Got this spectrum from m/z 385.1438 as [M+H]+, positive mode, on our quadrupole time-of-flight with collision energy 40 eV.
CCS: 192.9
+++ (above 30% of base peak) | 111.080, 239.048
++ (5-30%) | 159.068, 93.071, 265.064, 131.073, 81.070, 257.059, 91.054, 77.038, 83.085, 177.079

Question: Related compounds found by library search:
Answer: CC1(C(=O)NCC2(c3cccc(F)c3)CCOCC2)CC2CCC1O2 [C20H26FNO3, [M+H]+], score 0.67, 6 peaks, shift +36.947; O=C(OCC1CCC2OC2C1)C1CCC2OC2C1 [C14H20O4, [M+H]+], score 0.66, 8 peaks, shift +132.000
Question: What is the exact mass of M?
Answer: 384.1355
Question: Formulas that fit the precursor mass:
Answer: C15H18F2N6O4 (+2.0 ppm), C17H24N2O6S (+2.6 ppm), C23H19F3O2 (+7.3 ppm); 126 CHNOPSFCl formulas within 10 ppm
Question: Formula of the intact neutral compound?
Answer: C17H24N2O6S
Question: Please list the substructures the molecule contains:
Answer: carboxylic acid, aniline nitrogen, sulfonamide, benzene ring, morpholine
Question: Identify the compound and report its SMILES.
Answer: c1(S(N)(=O)=O)ccc(N2CC(C)OC3(CCOC(C)C3)C2)c(C(=O)O)c1
